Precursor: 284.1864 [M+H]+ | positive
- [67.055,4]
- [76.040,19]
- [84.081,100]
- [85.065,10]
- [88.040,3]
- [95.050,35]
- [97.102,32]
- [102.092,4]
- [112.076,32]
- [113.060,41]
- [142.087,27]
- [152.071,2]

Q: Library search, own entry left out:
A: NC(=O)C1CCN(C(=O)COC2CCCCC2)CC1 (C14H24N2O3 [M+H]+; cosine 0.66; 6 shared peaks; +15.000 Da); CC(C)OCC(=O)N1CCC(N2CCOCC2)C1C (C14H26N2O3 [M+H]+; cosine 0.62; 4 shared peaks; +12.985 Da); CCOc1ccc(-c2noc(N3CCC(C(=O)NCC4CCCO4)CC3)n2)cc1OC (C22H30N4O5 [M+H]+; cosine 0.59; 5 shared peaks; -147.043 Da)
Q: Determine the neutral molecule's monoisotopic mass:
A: 283.1784
Q: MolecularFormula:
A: C15H25NO4
Q: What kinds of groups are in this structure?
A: carboxylic acid, amide
Q: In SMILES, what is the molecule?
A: CC1CCC(OCC(=O)NC(C)(C(=O)O)C2CC2)CC1
Q: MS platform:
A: Bruker timsTOF Pro 2
Q: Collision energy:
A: 40 eV
Q: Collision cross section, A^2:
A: 168.8
